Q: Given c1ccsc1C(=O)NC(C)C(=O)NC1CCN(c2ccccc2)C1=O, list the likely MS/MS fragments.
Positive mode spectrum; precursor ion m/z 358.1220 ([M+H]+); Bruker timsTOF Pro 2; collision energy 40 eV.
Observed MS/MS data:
strong (>30%): 110.991 [C5H3OS+] 106.066 [C7H8N+]
medium (5-30%): 154.033 [C7H8NOS+] 177.103 [C10H13N2O+]
weak (<5%): 160.076 [C10H10NO+]
